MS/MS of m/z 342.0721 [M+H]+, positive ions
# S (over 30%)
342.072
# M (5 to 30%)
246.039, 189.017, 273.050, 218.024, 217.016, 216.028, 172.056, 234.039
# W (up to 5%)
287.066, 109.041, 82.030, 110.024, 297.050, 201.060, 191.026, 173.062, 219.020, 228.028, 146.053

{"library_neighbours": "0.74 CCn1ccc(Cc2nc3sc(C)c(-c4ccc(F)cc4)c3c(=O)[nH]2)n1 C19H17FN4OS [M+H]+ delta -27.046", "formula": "C17H12FN3O2S", "fragments": "273.050 C14H10FN2OS+", "smiles": "Cc1sc2nc(Cc3ccon3)[nH]c(=O)c2c1-c1ccc(F)cc1", "instrument": "Bruker timsTOF Pro 2", "collision_energy": "20/40/60 eV combined"}
